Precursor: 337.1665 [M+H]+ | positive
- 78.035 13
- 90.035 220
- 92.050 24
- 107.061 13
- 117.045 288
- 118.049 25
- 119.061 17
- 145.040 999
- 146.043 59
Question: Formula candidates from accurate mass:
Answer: C13H26Cl2N6 (-1.1 ppm), C19H20N4O2 (+1.8 ppm), C13H25ClN4O4 (+8.3 ppm), C12H25N4O5P (+8.8 ppm), C13H24F4O5 (+9.6 ppm); 44 CHNOPSFCl formulas within 10 ppm
Question: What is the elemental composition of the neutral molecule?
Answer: C19H20N4O2
Question: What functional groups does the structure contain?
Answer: amide, benzene ring, pyridine, pyrazole
Question: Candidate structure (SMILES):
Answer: CC(C)CC(=O)Nc1ccc(NC(=O)c2cnn3ccccc23)cc1
Question: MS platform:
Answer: Bruker timsTOF Pro 2
Question: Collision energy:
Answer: 60 eV
Question: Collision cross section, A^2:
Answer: 192.7
